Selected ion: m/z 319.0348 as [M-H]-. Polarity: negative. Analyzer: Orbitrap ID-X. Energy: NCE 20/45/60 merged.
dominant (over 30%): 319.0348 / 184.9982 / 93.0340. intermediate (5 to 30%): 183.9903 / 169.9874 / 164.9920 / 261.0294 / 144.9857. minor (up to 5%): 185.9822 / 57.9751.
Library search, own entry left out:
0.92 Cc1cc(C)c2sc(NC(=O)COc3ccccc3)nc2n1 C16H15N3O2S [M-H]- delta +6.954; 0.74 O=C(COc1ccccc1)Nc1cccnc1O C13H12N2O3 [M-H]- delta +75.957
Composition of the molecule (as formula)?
C15H10F2N2O2S
Ion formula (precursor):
C15H9F2N2O2S-
What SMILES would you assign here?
O=C(COc1ccccc1)Nc1nc2c(F)cc(F)cc2s1
